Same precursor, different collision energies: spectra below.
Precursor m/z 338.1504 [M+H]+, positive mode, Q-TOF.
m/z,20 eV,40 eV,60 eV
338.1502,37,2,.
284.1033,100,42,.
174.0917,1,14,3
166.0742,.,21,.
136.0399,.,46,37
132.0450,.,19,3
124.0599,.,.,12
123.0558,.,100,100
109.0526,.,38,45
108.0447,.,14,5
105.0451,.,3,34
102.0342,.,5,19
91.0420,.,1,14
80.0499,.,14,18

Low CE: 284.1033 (C15H14N3O3+) most intense. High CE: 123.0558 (C6H7N2O+) most intense.
Main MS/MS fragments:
284.1033 C15H14N3O3+; 166.0742 C8H10N2O2+; 136.0399 C7H6NO2+; 132.0450 C8H6NO+; 123.0558 C6H7N2O+; 109.0526 C6H7NO+; 108.0447 C6H6NO+; 105.0451 C6H5N2+
Which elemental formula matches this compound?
C19H19N3O3
Structural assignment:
C(Oc1cc(CNC(=O)COc2ccc(C#N)cc2)ccn1)C1CC1
